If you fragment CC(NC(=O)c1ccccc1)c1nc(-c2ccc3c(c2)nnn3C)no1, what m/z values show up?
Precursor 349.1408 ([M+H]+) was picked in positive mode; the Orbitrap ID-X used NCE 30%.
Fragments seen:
mz = 105.0333 148.0757 159.0665 174.0776 228.0881 349.1407
Height = 1000 32 615 77 37 946
ion = [C7H5O+] [C9H10NO+] - [C8H8N5+] [C11H10N5O+] [C18H17N6O2+]
